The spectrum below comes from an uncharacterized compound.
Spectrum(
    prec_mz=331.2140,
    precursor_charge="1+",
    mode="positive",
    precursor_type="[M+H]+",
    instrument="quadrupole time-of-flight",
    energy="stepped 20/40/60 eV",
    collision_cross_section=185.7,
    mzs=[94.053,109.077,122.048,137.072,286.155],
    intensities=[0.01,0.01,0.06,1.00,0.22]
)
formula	C18H26N4O2
name	N-[2-(dimethylamino)-2-(4-methoxyphenyl)ethyl]-5-ethyl-1-methyl-1H-pyrazole-4-carboxamide
smiles	Cn1ncc(C(=O)NCC(c2ccc(OC)cc2)N(C)C)c1CC
